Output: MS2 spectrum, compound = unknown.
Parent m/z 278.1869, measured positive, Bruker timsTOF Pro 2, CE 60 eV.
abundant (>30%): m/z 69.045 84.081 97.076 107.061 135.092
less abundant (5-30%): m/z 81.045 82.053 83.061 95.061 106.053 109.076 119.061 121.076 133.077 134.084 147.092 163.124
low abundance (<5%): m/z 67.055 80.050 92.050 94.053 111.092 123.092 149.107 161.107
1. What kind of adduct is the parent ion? [M+H]+
2. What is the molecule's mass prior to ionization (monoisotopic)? 277.1790
3. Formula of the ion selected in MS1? C15H24N3O2+
4. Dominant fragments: 135.092 C8H11N2+; 107.061 C6H7N2+; 97.076 C5H9N2+; 84.081 C5H10N+; 69.045 C3H5N2+
5. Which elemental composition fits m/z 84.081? C5H10N+
6. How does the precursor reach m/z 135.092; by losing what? C7H13NO2
7. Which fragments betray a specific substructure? 84.081 = tetrahydropyridinium (piperidine type)
8. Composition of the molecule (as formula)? C15H23N3O2
9. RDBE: 6
10. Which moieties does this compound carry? amide, piperidine, imidazole
11. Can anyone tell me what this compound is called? 2-(1-ethyl-1H-imidazol-2-yl)-1-(oxolane-3-carbonyl)piperidine
12. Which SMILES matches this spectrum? C1CCCC(c2nccn2CC)N1C(=O)C1CCOC1
